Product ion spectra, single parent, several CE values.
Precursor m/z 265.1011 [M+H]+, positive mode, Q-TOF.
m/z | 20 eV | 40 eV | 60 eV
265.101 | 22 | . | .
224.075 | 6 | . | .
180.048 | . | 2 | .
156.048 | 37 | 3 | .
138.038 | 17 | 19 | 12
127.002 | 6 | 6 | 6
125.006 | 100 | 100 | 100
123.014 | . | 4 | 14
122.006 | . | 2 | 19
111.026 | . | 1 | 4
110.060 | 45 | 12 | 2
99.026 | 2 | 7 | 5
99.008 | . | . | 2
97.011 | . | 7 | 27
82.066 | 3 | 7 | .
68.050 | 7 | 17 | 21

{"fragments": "156.048 C7H10NOS+; 138.038 C7H8NS+; 125.006 C6H5OS+; 123.014 C6H5NS+; 122.006 C6H4NS+; 110.060 C6H8NO+; 97.011 C5H5S+; 68.050 C4H6N+", "formula": "C13H16N2O2S", "smiles": "Cc1ccc(C(=O)N(C)Cc2c(C)noc2C)s1"}
